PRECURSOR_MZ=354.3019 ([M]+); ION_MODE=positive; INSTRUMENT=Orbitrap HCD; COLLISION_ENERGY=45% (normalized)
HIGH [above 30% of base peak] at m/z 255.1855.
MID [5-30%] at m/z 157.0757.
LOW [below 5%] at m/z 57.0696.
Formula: C24H38N2+
Smiles: c1cc(-c2cc[n+](CCCCCCC)cc2)cc[n+]1CCCCCCC
Name: 1,1'-diheptyl-4,4'-bipyridinium
